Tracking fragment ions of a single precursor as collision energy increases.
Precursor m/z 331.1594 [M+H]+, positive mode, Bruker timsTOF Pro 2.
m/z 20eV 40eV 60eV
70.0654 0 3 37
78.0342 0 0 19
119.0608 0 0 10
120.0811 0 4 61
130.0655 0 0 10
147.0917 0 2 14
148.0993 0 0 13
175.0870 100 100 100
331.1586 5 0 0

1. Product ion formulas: 175.0870 C10H11N2O+; 148.0993 C9H12N2+; 147.0917 C9H11N2+; 130.0655 C9H8N+; 119.0608 C7H7N2+; 78.0342 C5H4N+; 70.0654 C4H8N+
2. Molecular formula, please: C17H22N4OS
3. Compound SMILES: CCc1nc(CN(C)C(=O)c2ccc(N3CCCC3)nc2)cs1
